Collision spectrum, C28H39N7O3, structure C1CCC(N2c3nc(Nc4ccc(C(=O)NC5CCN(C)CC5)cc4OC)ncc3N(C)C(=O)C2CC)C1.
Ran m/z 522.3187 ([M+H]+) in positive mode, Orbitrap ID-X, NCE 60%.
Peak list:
'70.0649' '5' [C4H8N+]
'98.0961' '9' [C6H12N+]
'260.1633' '7'
'268.0831' '7' [C13H10N5O2+]
'283.1067' '31'
'297.1223' '50'
'312.1459' '100' [C16H18N5O2+]
'340.1404' '51' [C17H18N5O3+]
'349.1892' '9'
'365.1847' '6'
'380.2087' '23' [C21H26N5O2+]
'408.2033' '75' [C22H26N5O3+]
